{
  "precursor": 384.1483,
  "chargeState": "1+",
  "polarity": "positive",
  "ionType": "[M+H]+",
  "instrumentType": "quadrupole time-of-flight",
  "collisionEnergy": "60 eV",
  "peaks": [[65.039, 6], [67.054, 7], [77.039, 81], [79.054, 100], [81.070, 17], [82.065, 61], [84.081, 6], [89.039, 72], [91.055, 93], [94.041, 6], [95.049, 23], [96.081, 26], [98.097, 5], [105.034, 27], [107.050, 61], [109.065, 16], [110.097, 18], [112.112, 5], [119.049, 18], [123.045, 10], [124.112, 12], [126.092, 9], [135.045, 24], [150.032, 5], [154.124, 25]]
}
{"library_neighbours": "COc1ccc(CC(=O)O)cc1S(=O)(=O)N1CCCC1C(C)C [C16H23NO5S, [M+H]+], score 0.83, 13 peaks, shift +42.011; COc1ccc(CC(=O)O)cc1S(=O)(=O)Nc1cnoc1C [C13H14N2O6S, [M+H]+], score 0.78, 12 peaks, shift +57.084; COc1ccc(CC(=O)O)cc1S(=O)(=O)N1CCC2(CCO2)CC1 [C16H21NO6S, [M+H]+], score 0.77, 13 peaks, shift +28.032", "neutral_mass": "383.1403", "formula": "C18H25NO6S", "rdbe": "7", "smiles": "COc1ccc(CC(=O)O)cc1S(=O)(=O)N1CCC2(CCOCC2)CC1"}
